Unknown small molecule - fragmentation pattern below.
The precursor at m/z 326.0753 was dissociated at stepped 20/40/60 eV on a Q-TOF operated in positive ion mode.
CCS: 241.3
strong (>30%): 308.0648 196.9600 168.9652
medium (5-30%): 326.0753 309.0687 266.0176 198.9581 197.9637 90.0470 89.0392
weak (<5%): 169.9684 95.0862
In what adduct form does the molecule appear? [M+H]+. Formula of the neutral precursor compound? C15H20BrNO2. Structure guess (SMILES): Cc1cc(Br)cc(C(=O)N2CCCC2CC(C)O)c1.
